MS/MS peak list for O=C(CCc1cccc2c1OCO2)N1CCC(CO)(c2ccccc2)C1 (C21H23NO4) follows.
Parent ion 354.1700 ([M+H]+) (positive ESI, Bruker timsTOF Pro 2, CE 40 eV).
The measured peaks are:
m/z: 68.051 91.055 119.050 128.063 131.086 135.045 143.086 149.060 160.113 178.123
intensity: 6 47 5 5 11 100 31 21 76 45
ann: [C4H6N+] [C7H7+] [C8H7O+] [C10H8+] [C10H11+] [C8H7O2+] [C11H11+] [C9H9O2+] [C11H14N+] [C11H16NO+]
